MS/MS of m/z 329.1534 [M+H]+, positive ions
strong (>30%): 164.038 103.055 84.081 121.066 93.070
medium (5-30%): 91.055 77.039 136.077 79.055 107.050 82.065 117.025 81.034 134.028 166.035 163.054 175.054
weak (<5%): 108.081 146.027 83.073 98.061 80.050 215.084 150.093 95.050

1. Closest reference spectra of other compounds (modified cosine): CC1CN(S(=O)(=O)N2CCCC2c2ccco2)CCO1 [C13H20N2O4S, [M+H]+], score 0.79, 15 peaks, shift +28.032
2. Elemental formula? C15H24N2O4S
3. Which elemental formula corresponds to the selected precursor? C15H25N2O4S+
4. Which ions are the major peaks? 164.038 C5H10NO3S+, 136.077 C8H10NO+, 121.066 C8H9O+, 103.055 C8H7+, 93.070 C7H9+, 91.055 C7H7+, 84.081 C5H10N+, 77.039 C6H5+
5. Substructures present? sulfonamide; piperidine; pyrrolidine; furan
6. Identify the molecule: 3-ethoxy-1-{[2-(furan-2-yl)pyrrolidin-1-yl]sulfonyl}piperidine
7. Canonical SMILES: CCOC1CCCN(S(=O)(=O)N2CCCC2c2ccco2)C1
8. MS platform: Bruker timsTOF Pro 2
9. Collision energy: 40 eV
10. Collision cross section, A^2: 164.3
